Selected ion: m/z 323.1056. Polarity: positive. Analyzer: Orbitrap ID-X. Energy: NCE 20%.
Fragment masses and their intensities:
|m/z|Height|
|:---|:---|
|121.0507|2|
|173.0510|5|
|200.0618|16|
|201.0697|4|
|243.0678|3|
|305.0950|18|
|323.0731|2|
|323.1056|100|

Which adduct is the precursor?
[M+H]+
Monoisotopic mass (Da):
322.0978
Formula, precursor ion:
C16H12FN6O+
For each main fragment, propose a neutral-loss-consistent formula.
305.0950 C16H10FN6+, 200.0618 C11H7FN3+
Can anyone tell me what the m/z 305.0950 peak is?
C16H10FN6+
Losses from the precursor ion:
H2O (water) to 305.0950
Molecular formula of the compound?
C16H11FN6O
What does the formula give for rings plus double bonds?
14
Chemotaxonomic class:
Organoheterocyclic compounds > Diazanaphthalenes > Benzodiazines
Substructures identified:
amide; benzene ring; aryl fluoride
Enter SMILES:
Fc1ccc2c(c1)nc(NNC(=O)c1cnccn1)c1cccn12
